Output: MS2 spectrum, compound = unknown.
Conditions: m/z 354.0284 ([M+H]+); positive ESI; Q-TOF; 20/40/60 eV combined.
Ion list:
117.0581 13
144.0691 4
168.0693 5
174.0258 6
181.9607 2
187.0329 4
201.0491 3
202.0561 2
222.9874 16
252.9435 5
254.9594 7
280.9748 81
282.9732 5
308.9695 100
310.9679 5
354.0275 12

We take [M+H]+, so the intact neutral weighs 354.0284 - 1.0073 = 353.0211 Da.
Elemental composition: C14H16BrN3OS, +3.9 ppm, RDBE 8.
Explained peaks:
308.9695 C12H10BrN2OS+, loss of dimethylamine or ethylamine (C2H7N)
280.9748 C11H10BrN2S+, loss of C3H7NO
254.9594 C9H8BrN2S+, loss of C5H9NO
252.9435 C9H6BrN2S+, loss of C5H11NO
222.9874 C9H8BrN2+, loss of C5H9NOS
201.0491 C11H9N2S+, loss of C3H8BrNO
174.0258 C9H6N2S+, loss of C5H11BrNO
144.0691 C9H8N2+, loss of C5H9BrNOS
Q: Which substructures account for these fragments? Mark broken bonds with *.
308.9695 *C(=O)C(C)Sc1nccn1-c1ccc(Br)cc1
280.9748 *C(C)Sc1nccn1-c1ccc(Br)cc1
254.9594 *Sc1nccn1-c1ccc(Br)cc1
252.9435 *Sc1nccn1-c1ccc(Br)cc1
Correct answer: CC(Sc1nccn1-c1ccc(Br)cc1)C(=O)N(C)C with formula C14H16BrN3OS
